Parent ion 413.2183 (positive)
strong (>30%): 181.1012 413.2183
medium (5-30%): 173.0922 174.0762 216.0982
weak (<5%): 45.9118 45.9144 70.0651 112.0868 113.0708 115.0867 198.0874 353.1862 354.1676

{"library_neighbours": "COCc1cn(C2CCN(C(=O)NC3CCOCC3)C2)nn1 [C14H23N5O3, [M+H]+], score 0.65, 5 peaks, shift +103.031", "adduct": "[M+H]+", "candidate_formulas": "C22H28N4O4 (-0.1 ppm), C18H33FO9 (+0.4 ppm), C17H28F4N4O3 (+3.1 ppm); 45 CHNOPSFCl formulas within 5 ppm", "formula": "C22H28N4O4", "fragments": "216.0982 C8H14N3O4+; 181.1012 C14H13+; 174.0762 C7H12NO4+; 112.0868 C5H10N3+; 70.0651 C4H8N+", "class": "Benzene and substituted derivatives / Diphenylmethanes", "smiles": "NC(N)=NCCCC(NC(=O)COCC(c1ccccc1)c1ccccc1)C(=O)O", "instrument": "Orbitrap ID-X", "collision_energy": "20% (normalized)"}
